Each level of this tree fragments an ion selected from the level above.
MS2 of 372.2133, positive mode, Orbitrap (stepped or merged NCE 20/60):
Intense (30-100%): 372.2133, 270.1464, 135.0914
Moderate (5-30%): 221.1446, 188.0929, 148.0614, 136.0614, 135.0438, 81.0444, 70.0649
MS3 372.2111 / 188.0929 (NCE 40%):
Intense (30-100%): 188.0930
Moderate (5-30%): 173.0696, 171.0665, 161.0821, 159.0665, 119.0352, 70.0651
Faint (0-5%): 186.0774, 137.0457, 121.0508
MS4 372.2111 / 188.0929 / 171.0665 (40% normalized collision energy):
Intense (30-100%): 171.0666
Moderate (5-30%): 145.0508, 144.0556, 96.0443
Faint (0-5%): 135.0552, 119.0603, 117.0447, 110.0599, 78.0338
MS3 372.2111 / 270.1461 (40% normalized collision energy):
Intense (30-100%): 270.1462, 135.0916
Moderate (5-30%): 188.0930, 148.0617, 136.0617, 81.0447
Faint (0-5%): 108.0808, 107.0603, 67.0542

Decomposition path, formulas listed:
C18H26N7O2+, minus C9H16N2O2 gives C9H10N5+, minus H3N gives C9H7N4+
C18H26N7O2+, minus C5H10O2 gives C13H16N7+
ADDUCT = [M+H]+
FORMULA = C18H25N7O2
SMILES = CC(CO)(CO)Cn1cnc2c(N3CCCC(c4ccn[nH]4)C3)ncnc21
